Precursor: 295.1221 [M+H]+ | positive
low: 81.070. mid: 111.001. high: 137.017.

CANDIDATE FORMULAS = C12H20ClFN2O3 (+0.6 ppm), C13H18N4O2S (-0.8 ppm), C13H24ClO3P (-1.1 ppm), C8H19ClN8S (+2.1 ppm), C13H15F5N2 (-2.4 ppm); 15 CHNOPSFCl formulas within 5 ppm
FORMULA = C13H18N4O2S
FRAGMENTS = 137.017 C6H5N2S+
SMILES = N(C(=O)NCc1cn2ccsc2n1)C1CCC(O)CC1
INSTRUMENT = Orbitrap ID-X
COLLISION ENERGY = 60% (normalized)
